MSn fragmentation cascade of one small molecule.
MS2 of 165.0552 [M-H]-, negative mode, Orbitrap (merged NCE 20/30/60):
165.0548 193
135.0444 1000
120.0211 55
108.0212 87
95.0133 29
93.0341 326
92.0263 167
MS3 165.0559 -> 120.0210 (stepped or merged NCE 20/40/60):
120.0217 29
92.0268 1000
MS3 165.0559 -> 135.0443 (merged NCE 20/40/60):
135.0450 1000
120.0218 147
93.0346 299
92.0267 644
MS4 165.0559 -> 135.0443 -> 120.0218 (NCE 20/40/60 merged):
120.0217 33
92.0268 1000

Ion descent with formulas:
C9H9O3- -(C2H5O)-> C7H4O2-
C9H9O3- -(CH2O)-> C8H7O2- -(CH3)-> C7H4O2-
Proposed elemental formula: C9H10O3. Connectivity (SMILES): O=C(CCO)c1ccc(O)cc1. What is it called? 3,4'-Dihydroxypropiophenone.
